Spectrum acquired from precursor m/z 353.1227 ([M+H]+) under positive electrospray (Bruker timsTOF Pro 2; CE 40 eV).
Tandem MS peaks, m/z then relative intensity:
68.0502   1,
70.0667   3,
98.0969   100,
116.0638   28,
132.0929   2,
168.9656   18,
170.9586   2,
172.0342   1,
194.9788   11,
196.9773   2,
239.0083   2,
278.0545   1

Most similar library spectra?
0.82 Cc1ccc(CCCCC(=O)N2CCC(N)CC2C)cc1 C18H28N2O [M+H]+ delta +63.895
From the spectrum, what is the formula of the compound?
C17H25BrN2O
Degrees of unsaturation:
6
Compound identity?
1-(4-amino-2-methylpiperidin-1-yl)-5-(4-bromophenyl)pentan-1-one
Translate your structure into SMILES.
CC1CC(N)CCN1C(=O)CCCCc1ccc(Br)cc1
